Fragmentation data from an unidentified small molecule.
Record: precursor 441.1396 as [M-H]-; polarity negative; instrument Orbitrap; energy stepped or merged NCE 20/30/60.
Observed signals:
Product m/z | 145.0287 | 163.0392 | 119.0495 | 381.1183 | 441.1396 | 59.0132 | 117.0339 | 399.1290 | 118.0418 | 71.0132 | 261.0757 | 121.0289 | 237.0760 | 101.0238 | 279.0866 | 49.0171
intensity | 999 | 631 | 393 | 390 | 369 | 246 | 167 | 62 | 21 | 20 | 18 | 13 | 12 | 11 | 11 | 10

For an [M-H]- ion, the uncharged species has mass 441.1396 + 1.0073 = 442.1469 Da.
Considering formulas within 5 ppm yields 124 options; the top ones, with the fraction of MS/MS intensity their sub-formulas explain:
C18H27F4N2O2PS +0.4 ppm, 98%
C14H19FN10O6 -1.0 ppm, 100%
C22H23FN4O3S -1.4 ppm, 99%
C20H26O11 -1.4 ppm, 98%
Equal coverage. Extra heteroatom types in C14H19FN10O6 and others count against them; C20H26O11 stands (-1.4 ppm, RDBE 8).
Main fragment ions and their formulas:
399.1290 C18H23O10-, loss of ketene (C2H2O)
381.1183 C18H21O9-, loss of acetic acid (C2H4O2)
163.0392 C9H7O3-, loss of C11H18O8; coumarate
145.0287 C9H5O2-, loss of C11H20O9
119.0495 C8H7O-, loss of C12H18O10
117.0339 C8H5O-, loss of C12H20O10
59.0132 C2H3O2-, loss of C18H22O9; acetate or sugar cross-ring ion
Spectrum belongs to Regaloside I (C20H26O11); structure given as CC(=O)OCC(COC1OC(CO)C(O)C(O)C1O)OC(=O)C=Cc1ccc(O)cc1.
NPClassifier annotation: Shikimates and Phenylpropanoids > Phenylpropanoids (C6-C3) > Cinnamic acids and derivatives
